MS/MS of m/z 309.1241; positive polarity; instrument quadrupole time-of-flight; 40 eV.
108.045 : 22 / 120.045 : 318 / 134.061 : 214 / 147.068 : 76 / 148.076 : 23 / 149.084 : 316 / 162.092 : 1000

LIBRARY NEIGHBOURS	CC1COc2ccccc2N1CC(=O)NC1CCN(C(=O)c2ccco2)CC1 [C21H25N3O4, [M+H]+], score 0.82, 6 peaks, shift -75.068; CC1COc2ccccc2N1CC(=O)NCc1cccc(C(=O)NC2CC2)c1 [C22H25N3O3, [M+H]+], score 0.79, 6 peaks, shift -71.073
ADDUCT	[M+H-NH3]+
FORMULA	C18H19N3O3
FRAGMENTS	162.092 C10H12NO+, 149.084 C9H11NO+, 120.045 C7H6NO+
GROUPS	amide; aniline nitrogen; benzene ring
NAME	2-[2-(2-methyl-3,4-dihydro-2H-1,4-benzoxazin-4-yl)acetamido]benzamide
SMILES	CC1CN(CC(=O)Nc2ccccc2C(N)=O)c2ccccc2O1
